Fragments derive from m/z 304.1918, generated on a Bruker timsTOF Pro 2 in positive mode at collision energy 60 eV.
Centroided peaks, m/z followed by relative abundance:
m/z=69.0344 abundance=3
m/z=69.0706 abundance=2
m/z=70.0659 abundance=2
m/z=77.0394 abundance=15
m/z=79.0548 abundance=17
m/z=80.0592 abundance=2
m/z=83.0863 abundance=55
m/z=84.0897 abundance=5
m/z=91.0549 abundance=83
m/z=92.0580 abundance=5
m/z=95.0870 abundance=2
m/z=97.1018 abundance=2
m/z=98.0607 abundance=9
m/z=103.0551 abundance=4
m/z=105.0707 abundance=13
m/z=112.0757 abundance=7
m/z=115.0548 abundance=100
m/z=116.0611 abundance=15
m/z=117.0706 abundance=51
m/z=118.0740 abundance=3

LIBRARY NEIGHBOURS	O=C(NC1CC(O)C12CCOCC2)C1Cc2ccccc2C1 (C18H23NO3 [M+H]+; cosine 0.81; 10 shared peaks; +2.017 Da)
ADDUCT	[M+H]+
FORMULA	C18H25NO3
FRAGMENTS	117.0706 C9H9+; 115.0548 C9H7+; 105.0707 C8H9+; 98.0607 C5H8NO+; 91.0549 C7H7+; 83.0863 C6H11+; 79.0548 C6H7+; 77.0394 C6H5+
DIAGNOSTIC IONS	91.0549 = benzyl/tropylium; 77.0394 = phenyl
RDBE	7
GROUPS	carboxylic acid, amide, benzene ring
SMILES	CC(C)CC(C)(CC(=O)O)C(=O)N1CCC1c1ccccc1
